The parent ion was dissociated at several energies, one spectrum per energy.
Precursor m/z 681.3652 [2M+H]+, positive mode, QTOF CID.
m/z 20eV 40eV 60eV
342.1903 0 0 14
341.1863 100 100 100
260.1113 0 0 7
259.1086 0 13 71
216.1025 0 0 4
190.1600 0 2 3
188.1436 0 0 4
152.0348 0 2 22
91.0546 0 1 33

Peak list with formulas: 341.1863 C20H25N2O3+; 259.1086 C14H15N2O3+; 152.0348 C7H6NO3+; 91.0546 C7H7+. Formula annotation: C20H24N2O3. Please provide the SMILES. COc1cc(=O)[nH]cc1C(=O)N(Cc1ccccc1)C1CCCCC1.
